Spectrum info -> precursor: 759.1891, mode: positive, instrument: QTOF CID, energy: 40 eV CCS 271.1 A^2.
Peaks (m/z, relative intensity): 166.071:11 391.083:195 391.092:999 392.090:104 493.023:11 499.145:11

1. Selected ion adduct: [2M+Na]+
2. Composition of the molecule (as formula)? C20H17FN2O2S
